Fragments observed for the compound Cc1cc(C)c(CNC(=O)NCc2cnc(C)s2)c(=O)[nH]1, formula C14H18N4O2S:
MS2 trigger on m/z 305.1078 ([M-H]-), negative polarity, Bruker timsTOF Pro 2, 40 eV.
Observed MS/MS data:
122.0618 115
134.0608 266
135.0686 197
135.0727 40
149.0725 21
151.0884 999
CCS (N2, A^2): 174.0
